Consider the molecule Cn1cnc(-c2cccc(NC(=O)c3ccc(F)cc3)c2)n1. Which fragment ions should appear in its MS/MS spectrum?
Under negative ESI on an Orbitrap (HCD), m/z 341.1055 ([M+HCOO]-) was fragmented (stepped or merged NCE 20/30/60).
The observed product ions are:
Product m/z	intensity	label
295.0995	999	C16H12FN4O-
44.9978	191
95.0304	169	C6H4F-
